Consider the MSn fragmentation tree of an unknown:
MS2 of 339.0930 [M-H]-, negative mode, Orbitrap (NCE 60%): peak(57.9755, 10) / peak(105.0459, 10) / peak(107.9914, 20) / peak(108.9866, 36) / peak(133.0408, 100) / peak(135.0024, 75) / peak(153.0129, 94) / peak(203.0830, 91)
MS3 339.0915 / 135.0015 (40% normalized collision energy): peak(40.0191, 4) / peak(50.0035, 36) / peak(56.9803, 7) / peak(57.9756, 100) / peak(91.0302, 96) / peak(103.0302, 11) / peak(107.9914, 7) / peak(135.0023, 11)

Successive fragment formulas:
C17H15N4O2S-, minus C11H12N2O2 gives C6H3N2S-
Question: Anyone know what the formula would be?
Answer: C17H16N4O2S
Question: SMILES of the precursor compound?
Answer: CCCC(=O)Nc1ccc(NC(=O)c2ccc3nsnc3c2)cc1
